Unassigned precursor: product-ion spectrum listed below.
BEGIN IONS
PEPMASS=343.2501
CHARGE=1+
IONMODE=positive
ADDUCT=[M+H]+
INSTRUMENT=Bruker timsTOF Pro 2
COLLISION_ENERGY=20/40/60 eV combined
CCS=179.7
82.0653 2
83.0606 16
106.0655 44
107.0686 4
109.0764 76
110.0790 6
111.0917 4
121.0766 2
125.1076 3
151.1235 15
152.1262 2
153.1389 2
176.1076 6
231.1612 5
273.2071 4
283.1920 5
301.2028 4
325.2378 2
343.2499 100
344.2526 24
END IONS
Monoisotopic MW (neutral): 342.2420. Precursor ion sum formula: C20H31N4O+. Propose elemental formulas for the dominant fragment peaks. 301.2028 C17H25N4O+; 283.1920 C17H23N4+; 231.1612 C13H19N4+; 176.1076 C11H14NO+; 151.1235 C9H15N2+; 109.0764 C6H9N2+; 106.0655 C7H8N+; 83.0606 C4H7N2+. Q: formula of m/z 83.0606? C4H7N2+. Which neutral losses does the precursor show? C3H6 (propene) to 301.2028. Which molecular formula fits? C20H30N4O. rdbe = 8. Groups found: amide, secondary amine, benzene ring, pyrazole. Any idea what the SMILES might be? CCCC(=O)Nc1ccc(CNC(C)c2cnn(C(C)C)c2C)cc1.
